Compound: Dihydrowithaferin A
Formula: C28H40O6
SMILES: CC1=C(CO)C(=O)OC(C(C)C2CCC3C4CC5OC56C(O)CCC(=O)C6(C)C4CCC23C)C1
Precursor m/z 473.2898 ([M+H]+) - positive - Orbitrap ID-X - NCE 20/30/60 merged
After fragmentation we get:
- big peaks, > 30 %: 67.054, 95.049, 283.170, 301.180
- mid-size peaks, 5–30 %: 65.038, 107.085, 143.085, 145.101, 255.174, 265.159, 325.216, 473.290
